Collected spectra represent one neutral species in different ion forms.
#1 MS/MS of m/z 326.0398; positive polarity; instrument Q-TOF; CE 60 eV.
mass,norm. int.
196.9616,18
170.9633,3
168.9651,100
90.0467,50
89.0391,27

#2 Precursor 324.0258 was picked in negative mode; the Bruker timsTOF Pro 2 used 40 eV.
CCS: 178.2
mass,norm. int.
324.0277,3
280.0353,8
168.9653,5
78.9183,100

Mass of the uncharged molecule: 325.0325 from 326.0398 as [M+H]+, 325.0331 from 324.0258 as [M-H]-.
1. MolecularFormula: C14H16BrNO3
2. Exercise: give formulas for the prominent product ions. from the [M-H]- precursor, 280.0353 C13H15BrNO-, 168.9653 C7H6Br-, 78.9183 Br-
3. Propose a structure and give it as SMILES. Cc1ccc(Br)cc1C(=O)N1CCCC(C(=O)O)C1
